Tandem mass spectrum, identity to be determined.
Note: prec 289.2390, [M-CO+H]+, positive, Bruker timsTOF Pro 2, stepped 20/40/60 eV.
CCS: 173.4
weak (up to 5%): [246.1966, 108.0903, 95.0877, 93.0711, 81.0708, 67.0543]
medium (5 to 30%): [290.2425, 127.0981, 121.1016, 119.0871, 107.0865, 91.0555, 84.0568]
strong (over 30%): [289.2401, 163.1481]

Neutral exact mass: 316.2263. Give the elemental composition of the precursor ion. C17H29N4+. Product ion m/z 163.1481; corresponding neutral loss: C5H10N4. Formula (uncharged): C18H28N4O. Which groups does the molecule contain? amide. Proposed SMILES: CN(Cc1nncn1C)C(=O)C12CC3CC(C)(CC(C)(C3)C1)C2.
